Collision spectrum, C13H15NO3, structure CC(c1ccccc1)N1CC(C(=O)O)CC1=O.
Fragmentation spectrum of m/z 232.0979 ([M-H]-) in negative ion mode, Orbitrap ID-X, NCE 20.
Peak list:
118.0661 5 C8H8N-
146.0610 3 C9H8NO-
188.1077 23 C12H14NO-
202.0869 5 C12H12NO2-
232.0975 100 C13H14NO3-
